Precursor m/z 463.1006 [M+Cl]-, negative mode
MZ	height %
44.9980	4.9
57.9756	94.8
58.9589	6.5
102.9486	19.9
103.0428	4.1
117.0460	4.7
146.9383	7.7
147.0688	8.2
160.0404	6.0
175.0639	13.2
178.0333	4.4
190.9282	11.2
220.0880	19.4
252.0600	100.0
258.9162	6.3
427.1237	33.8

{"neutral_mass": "428.1307", "formula": "C24H20N4O2S", "precursor_ion": "C24H20ClN4O2S-", "fragments": "427.1237 C24H19N4O2S-, 252.0600 C14H10N3S-, 220.0880 C14H10N3-, 178.0333 C9H8NOS-, 160.0404 C9H6NO2-", "neutral_losses": "ClH (hydrogen chloride) to 427.1237", "smiles": "c1cccc(-c2nnc(SCC(=O)c3ccc(NC(C)=O)cc3)n2-c2ccccc2)c1", "instrument": "Orbitrap ID-X, MSn scans merged into one pseudo-MS2", "collision_energy": "NCE 15/20/40/60 merged"}
